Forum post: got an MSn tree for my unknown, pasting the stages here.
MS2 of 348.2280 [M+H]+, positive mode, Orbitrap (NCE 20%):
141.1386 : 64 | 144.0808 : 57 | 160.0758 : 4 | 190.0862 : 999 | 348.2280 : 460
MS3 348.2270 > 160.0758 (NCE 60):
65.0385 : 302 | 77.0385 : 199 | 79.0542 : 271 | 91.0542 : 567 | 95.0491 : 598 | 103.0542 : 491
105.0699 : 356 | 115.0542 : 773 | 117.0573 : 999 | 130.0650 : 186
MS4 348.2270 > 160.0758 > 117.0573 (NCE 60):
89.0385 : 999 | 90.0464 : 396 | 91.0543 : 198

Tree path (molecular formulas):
C19H30N3O3+ -(C9H20N2O2)-> C10H10NO+ -(C2H3O)-> C8H7N+
- Empirical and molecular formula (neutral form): C19H29N3O3
- Which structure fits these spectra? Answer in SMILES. CC(C)(O)CN1CCN(C(=O)c2ccccc2N2CCOCC2)CC1
